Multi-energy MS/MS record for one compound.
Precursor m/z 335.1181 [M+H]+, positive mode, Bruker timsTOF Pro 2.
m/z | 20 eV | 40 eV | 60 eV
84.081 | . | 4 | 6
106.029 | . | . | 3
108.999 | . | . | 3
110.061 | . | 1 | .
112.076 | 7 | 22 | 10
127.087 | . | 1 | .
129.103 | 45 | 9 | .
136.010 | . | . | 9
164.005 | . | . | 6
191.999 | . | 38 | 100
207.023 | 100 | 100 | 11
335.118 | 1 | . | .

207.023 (C9H7N2O2S+) is most intense at low collision energy but is overtaken by 191.999 (C8H4N2O2S+) at high collision energy.
Formula: C15H18N4O3S
Smiles: COc1cccc2sc(NC(=O)N3CCC(C(N)=O)CC3)nc12
